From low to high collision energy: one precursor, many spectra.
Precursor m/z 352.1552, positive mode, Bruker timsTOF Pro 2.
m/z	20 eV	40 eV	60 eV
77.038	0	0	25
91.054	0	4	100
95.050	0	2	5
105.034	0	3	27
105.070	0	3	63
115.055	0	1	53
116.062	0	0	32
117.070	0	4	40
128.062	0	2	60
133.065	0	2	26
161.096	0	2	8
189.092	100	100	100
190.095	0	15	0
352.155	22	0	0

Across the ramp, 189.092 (C12H13O2+) is the base peak at the low end and 91.054 (C7H7+) at the high end.
1. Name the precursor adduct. [M+H]+
2. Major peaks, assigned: 189.092 C12H13O2+; 133.065 C9H9O+; 128.062 C10H8+; 117.070 C9H9+; 116.062 C9H8+; 115.055 C9H7+; 105.070 C8H9+; 105.034 C7H5O+
3. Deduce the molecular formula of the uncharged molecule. C21H21NO4
4. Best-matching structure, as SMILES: O=C(O)C1CN(C(=O)c2ccc(C3CCOCC3)cc2)c2ccccc21
